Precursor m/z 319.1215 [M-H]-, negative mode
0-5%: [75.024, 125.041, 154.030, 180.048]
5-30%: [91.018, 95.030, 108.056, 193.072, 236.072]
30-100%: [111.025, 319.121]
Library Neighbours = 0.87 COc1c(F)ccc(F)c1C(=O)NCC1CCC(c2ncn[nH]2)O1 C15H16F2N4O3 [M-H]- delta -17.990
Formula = C15H17FN4O3
Fragments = 193.072 C8H9N4O2-; 111.025 C6H4FO-; 108.056 C5H6N3-; 95.030 C6H4F-; 91.018 C6H3O-
Smiles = c1n[nH]c(C2CCC(CNC(=O)c3c(F)cccc3OC)O2)n1
Instrument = Bruker timsTOF Pro 2
Collision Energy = stepped 20/40/60 eV
Ccs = 177.8
